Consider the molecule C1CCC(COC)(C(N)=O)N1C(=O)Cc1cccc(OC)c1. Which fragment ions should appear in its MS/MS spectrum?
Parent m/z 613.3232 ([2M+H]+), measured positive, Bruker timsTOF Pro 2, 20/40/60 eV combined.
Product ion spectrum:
85.0645, 67 C5H9O+
114.0929, 1000 C6H12NO+
230.1200, 117
262.1472, 453
275.1392, 135 C15H19N2O3+
290.1414, 463 C16H20NO4+
307.1649, 681 C16H23N2O4+
